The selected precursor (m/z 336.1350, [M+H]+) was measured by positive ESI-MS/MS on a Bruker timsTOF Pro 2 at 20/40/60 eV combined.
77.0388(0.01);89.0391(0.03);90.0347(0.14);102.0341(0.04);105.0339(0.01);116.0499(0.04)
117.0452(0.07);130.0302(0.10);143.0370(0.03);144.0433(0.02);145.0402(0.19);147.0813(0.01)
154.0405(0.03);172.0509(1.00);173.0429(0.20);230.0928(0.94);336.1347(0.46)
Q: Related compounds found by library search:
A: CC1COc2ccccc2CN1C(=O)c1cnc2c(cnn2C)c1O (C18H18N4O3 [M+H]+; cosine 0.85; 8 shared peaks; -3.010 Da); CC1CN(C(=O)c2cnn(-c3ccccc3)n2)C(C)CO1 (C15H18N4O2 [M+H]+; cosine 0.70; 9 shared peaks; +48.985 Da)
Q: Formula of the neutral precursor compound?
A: C19H17N3O3
Q: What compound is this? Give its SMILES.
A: CC1COc2ccccc2CN1C(=O)c1n[nH]c(=O)c2ccccc12
